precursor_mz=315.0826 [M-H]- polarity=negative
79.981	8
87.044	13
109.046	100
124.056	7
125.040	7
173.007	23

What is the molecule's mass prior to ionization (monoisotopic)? 316.0893
So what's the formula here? C13H17FN2O4S
Compute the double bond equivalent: 6
Functional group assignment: amide; methoxy; sulfonamide; benzene ring; aryl fluoride
Top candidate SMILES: COCC(=O)NC1CN(S(=O)(=O)c2ccc(F)c(C)c2)C1
MS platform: Bruker timsTOF Pro 2
Collision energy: 60 eV
CCS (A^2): 175.8
